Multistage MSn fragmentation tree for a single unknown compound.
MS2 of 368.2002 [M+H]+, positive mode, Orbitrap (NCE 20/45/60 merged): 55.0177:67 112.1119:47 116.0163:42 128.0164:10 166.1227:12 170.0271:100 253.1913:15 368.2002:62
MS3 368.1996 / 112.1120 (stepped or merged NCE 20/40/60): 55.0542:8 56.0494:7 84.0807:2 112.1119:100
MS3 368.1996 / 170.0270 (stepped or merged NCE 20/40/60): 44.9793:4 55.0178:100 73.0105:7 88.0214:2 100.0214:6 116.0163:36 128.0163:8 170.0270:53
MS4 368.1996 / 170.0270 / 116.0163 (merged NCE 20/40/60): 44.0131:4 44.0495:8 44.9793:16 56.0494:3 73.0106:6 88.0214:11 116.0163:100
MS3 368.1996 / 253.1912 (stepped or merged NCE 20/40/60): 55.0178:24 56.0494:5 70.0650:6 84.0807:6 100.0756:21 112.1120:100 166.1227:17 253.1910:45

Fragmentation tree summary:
C18H30N3O3S+, minus C11H16N2O3S gives C7H14N+
C18H30N3O3S+, minus C11H22N2O gives C7H8NO2S+, minus C3H2O gives C4H6NOS+
C18H30N3O3S+, minus C4H5NOS gives C14H25N2O2+
{"formula": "C18H29N3O3S", "smiles": "Cc1csc(=O)n1CCC(=O)N1CCC(CCN2CCOCC2)CC1"}
